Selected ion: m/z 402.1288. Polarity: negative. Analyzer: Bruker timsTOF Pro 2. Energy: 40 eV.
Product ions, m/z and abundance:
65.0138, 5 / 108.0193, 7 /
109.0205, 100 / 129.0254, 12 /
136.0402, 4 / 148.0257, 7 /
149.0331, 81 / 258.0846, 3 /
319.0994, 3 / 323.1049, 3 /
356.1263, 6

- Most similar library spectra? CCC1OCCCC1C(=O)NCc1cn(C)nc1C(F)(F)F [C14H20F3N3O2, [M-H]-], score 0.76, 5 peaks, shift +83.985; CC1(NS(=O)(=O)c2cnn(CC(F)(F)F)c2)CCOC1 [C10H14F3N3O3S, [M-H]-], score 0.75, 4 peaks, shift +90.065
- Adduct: [M+HCOO]-
- What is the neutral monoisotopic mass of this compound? 357.1300
- Elemental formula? C16H18F3N3O3
- Key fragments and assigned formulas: 356.1263 C16H17F3N3O3-; 149.0331 C5H4F3N2-; 129.0254 C5H3F2N2-; 109.0205 C5H2FN2-; 108.0193 C4H2N3O-; 65.0138 C3HN2-
- Substructures: amide, methoxy, benzene ring, pyrazole, trifluoromethyl
- Which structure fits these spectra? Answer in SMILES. CCOc1cc(CNC(=O)c2cnn(CC(F)(F)F)c2)ccc1OC
